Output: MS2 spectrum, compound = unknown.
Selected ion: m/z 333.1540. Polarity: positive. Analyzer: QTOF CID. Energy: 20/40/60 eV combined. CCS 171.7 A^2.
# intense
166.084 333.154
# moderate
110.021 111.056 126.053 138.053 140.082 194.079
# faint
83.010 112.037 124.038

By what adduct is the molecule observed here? [M+H]+
Give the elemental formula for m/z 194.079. C8H11F3NO+
Neutral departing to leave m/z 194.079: C6H9N3O
Q: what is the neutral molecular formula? C14H19F3N4O2
In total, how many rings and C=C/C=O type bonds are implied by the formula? 6
Please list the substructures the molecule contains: amide; tertiary amine; piperidine; trifluoromethyl
Best-matching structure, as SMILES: O=C(NCc1nnc(C2CC2)o1)C1CCCN(CC(F)(F)F)C1
